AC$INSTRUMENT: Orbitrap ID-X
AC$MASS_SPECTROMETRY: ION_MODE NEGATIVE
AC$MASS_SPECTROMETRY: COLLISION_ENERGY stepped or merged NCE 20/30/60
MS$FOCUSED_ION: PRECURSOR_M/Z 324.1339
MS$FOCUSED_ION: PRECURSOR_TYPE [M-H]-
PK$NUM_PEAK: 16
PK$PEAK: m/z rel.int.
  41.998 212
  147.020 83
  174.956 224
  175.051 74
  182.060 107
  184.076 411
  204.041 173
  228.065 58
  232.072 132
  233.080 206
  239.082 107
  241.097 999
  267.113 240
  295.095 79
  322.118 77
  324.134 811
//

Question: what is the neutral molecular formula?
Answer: C18H19N3O3
Question: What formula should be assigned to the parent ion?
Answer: C18H18N3O3-
Question: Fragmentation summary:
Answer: 267.113 C16H15N2O2-; 241.097 C14H13N2O2-; 184.076 C12H10NO-
Question: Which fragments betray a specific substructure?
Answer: 41.998 = cyanate
Question: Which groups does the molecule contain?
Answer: amide; benzene ring; pyridine
Question: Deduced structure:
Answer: N(C)C(=O)c1cc(C(=O)NC2CC2)cn(Cc2ccccc2)c1=O
